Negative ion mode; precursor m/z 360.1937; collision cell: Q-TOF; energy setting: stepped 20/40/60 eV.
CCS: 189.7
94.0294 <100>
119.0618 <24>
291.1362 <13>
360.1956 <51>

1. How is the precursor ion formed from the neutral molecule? [M-H]-
2. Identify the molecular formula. C19H27N3O4
3. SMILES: O=C(NC1CCOC2(CCOCC2)C1)c1cccnc1N1CCOCC1
